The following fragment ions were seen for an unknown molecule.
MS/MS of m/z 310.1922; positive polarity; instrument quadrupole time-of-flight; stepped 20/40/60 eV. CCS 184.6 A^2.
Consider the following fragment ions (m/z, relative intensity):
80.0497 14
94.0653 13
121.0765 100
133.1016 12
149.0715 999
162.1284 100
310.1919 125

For [M+H]+ the neutral molecule weighs 310.1922 - 1.0073 = 309.1849.
Mass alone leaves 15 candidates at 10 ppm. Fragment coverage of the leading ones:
C16H24FN3O2 -1.1 ppm, 100%
C19H23N3O +2.6 ppm, 100%
C17H28NO2P -2.7 ppm, 11%
C12H20FN9 +7.6 ppm, 19%
C16H27N3OS -8.3 ppm, 100%
Fragment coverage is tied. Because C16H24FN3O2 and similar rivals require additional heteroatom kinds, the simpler C19H23N3O is chosen (+2.6 ppm; RDBE 10).
Given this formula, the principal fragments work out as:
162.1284 C11H16N+, loss of C8H8N2O
149.0715 C8H9N2O+, loss of C11H15N
121.0765 C7H9N2+, loss of C12H15NO
Substructure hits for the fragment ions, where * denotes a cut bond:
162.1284 *N1CCc2cc(C)cc(C)c2C1
149.0715 *C(=O)Nc1ccc(C)nc1C
121.0765 *Nc1ccc(C)nc1C
All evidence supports C19H23N3O with the connectivity Cc1cc(C)c2c(c1)CCN(C(=O)Nc1ccc(C)nc1C)C2.
